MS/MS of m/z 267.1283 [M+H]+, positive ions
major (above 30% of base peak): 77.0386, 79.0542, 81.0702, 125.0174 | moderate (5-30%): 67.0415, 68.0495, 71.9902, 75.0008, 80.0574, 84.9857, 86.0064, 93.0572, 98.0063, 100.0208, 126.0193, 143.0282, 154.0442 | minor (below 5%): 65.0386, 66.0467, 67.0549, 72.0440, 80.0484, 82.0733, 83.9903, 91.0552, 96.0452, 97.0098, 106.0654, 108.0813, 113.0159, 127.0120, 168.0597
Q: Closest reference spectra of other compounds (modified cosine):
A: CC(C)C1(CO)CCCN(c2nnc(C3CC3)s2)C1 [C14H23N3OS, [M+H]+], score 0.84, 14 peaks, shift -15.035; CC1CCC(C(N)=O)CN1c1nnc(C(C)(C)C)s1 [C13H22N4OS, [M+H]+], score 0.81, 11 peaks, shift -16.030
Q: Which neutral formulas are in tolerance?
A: C9H16F6N2 (-2.8 ppm), C12H18N4OS (+3.3 ppm), C10H20FN2O3P (+5.5 ppm), C9H16F2N4O3 (+7.4 ppm), C9H22N4OS2 (-9.3 ppm); 18 CHNOPSFCl formulas within 10 ppm
Q: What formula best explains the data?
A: C12H18N4OS
Q: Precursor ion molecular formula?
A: C12H19N4OS+
Q: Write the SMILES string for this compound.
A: n1nc(C2CC2)sc1N1CC(C(N)=O)CCC1C
Q: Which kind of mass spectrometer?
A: Bruker timsTOF Pro 2
Q: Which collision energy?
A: 60 eV
Q: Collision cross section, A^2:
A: 157.7
